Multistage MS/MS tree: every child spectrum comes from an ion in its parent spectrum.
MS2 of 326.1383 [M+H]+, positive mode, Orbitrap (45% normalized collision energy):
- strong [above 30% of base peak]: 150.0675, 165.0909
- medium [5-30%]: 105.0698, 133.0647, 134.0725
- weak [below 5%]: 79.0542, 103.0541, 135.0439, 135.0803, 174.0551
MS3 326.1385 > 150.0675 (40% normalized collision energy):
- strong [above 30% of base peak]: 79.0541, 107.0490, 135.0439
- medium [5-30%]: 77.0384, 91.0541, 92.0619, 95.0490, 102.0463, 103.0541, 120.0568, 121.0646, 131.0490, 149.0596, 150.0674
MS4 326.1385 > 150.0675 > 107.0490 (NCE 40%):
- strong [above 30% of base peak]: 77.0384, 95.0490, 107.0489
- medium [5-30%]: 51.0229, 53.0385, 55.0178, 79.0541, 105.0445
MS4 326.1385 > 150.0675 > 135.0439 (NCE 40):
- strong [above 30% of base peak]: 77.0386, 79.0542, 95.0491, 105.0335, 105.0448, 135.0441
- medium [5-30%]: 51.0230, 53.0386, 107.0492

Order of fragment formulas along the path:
C19H20NO4+ -(C10H10NO2)-> C9H10O2+ -(C2H3O)-> C7H7O+
C19H20NO4+ -(C10H10NO2)-> C9H10O2+ -(CH3)-> C8H7O2+
Question: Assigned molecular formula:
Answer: C19H19NO4
Question: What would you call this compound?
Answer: 4-{[2-(3,4-dimethoxyphenyl)ethyl]amino}-2H-chromen-2-one
Question: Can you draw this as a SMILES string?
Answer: COc1ccc(CCNc2cc(=O)oc3ccccc23)cc1OC
